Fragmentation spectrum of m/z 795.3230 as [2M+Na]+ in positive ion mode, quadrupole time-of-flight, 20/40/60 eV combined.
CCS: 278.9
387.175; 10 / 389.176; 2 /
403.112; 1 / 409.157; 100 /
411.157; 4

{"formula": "C21H26N2O3S"}
